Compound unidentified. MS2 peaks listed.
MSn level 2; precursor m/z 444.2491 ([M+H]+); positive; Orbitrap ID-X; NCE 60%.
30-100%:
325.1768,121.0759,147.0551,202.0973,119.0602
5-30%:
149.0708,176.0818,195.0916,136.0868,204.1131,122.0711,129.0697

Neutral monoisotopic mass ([M+H]+): 444.2491 - 1.0073 = 443.2418 Da
Mass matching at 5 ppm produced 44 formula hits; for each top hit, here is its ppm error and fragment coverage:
C24H33N3O5 -0.4 ppm, 71%
C18H34N7O4P +1.9 ppm, 67%
C25H34FN3OS +2.6 ppm, 71%
C21H34FN3O6 -3.0 ppm, 87%
C25H29N7O -3.5 ppm, 100%
best_formula=C25H29N7O ppm_error=-3.5 rdbe=15
Working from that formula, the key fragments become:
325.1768 C17H21N6O+, loss of C8H9N
202.0973 C11H12N3O+, loss of C14H18N4
176.0818 C9H10N3O+, loss of C16H20N4
149.0708 C8H9N2O+, loss of C17H21N5
147.0551 C8H7N2O+, loss of C17H23N5
121.0759 C7H9N2+, loss of C18H21N5O
119.0602 C7H7N2+, loss of C18H23N5O
Parts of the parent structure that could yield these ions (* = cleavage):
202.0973 *c1cc(C(=O)N2CCCN(*)CC2)ccn1
Hit: 1-[2-(3-PHENYLPIPERAZIN-1-YL)PYRIDINE-4-CARBONYL]-4-(PYRIMIDIN-2-YL)-1,4-DIAZEPANE, C25H29N7O, O=C(c1ccnc(N2CCNC(c3ccccc3)C2)c1)N1CCCN(c2ncccn2)CC1
